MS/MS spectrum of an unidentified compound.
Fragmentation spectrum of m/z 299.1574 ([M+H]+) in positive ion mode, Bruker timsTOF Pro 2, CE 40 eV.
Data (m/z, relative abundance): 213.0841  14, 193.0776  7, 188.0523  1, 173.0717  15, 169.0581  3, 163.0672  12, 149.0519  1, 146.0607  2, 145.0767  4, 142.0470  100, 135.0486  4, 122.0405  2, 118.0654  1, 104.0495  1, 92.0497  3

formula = C15H20F2N2O2
rdbe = 6
groups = amide, pyridine, morpholine
smiles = C1COCC(C)(CC)N1C(=O)C(F)(F)c1ncccc1C
